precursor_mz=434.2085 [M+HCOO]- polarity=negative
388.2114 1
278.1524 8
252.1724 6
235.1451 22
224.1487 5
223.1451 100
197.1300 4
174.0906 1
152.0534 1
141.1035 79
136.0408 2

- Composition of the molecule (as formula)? C21H28FN3O3
- Peak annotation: 235.1451 C13H19N2O2-; 223.1451 C12H19N2O2-; 197.1300 C10H17N2O2-; 141.1035 C7H13N2O-
- Predicted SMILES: CC(=O)NC1CCCN(C(=O)C2CCCN(C(=O)Cc3ccc(F)cc3)C2)C1
- Instrument: Bruker timsTOF Pro 2
- Which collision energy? 40 eV
- CCS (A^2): 201.6
